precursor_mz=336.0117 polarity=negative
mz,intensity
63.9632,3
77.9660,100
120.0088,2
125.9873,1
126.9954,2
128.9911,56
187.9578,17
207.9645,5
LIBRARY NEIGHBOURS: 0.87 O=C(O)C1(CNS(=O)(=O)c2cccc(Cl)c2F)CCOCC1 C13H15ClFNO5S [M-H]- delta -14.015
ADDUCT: [M-H]-
NEUTRAL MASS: 337.0187
CANDIDATE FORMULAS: C12H13ClFNO5S (+0.8 ppm), C9H4F5N7S (+6.1 ppm), C8H17FNO6PS2 (-8.7 ppm), C9H17ClFNO5S2 (-9.2 ppm); 102 CHNOPSFCl formulas within 10 ppm
FORMULA: C12H13ClFNO5S
GROUPS: carboxylic acid, sulfonamide, benzene ring, aryl fluoride, aryl chloride
SMILES: O=C(O)C(NS(=O)(=O)c1cccc(Cl)c1F)C1CCOC1
INSTRUMENT: Bruker timsTOF Pro 2
COLLISION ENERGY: 60 eV
CCS: 166.5
